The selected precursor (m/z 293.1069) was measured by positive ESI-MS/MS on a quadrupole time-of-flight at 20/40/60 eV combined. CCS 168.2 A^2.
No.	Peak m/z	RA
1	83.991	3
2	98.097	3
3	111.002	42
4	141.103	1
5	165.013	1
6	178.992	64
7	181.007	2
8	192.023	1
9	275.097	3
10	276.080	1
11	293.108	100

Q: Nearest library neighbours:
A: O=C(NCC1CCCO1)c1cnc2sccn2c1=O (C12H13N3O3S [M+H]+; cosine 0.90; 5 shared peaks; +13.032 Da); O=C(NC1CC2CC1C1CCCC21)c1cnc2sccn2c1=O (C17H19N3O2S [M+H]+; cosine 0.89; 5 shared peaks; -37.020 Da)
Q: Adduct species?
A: [M+H]+
Q: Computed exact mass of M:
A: 292.0994
Q: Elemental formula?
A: C13H16N4O2S
Q: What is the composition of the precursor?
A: C13H17N4O2S+
Q: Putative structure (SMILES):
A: O=C(NCC1CCCNC1)c1cnc2sccn2c1=O
